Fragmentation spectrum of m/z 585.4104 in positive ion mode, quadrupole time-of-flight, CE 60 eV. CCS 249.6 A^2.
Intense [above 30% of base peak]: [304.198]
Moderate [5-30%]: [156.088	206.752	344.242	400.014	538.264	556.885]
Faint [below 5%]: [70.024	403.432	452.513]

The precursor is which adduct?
[2M+Na]+
Which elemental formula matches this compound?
C15H27N3O2
2D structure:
CC1CCC(C(=O)N2CN(CCN(C)C)C(=O)C2C)C1
